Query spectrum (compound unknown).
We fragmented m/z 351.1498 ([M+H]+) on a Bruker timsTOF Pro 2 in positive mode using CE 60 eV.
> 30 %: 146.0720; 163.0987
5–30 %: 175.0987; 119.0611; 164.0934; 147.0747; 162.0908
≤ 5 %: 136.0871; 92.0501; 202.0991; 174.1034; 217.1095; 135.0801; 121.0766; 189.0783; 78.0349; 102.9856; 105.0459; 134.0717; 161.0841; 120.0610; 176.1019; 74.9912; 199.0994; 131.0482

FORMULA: C16H22N4O3S
SMILES: Cc1[nH]c2ncnc(NC(=O)CCS(=O)(=O)C3CCCC3)c2c1C
